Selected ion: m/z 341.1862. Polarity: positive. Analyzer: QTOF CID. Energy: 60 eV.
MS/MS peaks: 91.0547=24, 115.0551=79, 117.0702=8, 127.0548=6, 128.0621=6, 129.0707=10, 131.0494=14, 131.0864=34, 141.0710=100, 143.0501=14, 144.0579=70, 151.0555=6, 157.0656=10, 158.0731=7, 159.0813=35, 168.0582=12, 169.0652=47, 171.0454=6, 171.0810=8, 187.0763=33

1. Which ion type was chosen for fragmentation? [M+H]+
2. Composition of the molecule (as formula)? C20H24N2O3
3. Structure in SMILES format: CC(C)c1ccc2c(c1)C1(CCO2)CC1C(=O)N(C)Cc1ccon1
